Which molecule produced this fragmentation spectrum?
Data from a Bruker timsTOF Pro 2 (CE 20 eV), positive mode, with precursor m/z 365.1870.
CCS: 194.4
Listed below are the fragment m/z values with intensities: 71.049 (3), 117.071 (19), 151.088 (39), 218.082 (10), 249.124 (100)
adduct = [M+H]+
precursor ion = C22H25N2O3+
formula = C22H24N2O3
smiles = CN(C(=O)c1cccc(NC(=O)C2CCCO2)c1)C1CCc2ccccc21
